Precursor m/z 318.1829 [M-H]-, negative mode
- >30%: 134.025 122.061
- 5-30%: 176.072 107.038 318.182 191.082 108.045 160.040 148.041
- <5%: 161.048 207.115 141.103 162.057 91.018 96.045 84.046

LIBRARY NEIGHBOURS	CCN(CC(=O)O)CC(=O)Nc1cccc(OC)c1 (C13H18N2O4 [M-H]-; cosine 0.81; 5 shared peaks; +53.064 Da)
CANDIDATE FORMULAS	C17H25N3O3 (+1.8 ppm), C15H30NO4P (-3.3 ppm), C16H30ClNO3 (-3.9 ppm), C17H25F4N (-6.7 ppm), C15H24F3N3O (+9.5 ppm); 16 CHNOPSFCl formulas within 10 ppm
FORMULA	C17H25N3O3
RDBE	7
GROUPS	amide, lactam, methoxy, tertiary amine, benzene ring
SMILES	C(CC(=O)Nc1cccc(OC)c1)N(C)C1CCC(=O)N(C)C1
INSTRUMENT	Bruker timsTOF Pro 2
COLLISION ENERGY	40 eV
CCS	190.0
